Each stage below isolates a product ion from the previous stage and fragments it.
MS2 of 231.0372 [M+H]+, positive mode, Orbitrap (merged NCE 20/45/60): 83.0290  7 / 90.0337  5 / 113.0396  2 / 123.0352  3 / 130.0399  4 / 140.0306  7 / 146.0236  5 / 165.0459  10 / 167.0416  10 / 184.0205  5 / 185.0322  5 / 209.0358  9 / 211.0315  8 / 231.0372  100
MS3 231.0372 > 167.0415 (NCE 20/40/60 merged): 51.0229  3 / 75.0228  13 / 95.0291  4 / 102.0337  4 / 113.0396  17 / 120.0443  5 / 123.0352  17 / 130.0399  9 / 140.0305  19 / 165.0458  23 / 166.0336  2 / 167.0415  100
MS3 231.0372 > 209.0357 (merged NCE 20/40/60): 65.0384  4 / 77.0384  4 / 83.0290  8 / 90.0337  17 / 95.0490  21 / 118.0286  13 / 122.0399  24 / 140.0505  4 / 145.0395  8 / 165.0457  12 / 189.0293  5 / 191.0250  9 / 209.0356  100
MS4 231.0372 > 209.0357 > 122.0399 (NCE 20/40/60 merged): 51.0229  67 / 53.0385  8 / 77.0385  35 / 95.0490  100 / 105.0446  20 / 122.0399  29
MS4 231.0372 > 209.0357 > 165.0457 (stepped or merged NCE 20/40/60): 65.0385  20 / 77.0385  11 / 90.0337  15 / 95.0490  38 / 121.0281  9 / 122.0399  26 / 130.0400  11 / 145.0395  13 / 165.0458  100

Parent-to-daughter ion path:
C9H6F3N2O2+ -(CHFO2)-> C8H5F2N2+
FORMULA: C9H5F3N2O2
SMILES: O=C(O)c1ccc2nc(C(F)(F)F)[nH]c2c1
